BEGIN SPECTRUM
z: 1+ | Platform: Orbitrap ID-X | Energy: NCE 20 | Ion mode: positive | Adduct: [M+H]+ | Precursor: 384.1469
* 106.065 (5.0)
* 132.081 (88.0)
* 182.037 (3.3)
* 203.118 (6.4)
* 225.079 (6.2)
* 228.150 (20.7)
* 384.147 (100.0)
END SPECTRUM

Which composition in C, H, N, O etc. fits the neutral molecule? C21H22ClN3O2
Contained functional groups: amide; lactam; tertiary amine; benzene ring; piperazine; aryl chloride
Suggested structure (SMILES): O=C1Nc2ccccc2CCC1N1CCN(C(=O)c2cccc(Cl)c2)CC1
